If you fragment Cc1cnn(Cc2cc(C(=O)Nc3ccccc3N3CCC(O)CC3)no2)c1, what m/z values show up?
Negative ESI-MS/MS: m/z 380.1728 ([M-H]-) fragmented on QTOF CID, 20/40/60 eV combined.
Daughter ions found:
strong (>30%): 162.0677 [C8H8N3O-]
medium (5-30%): 81.0458 [C4H5N2-] 121.0408
Collision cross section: 200.5
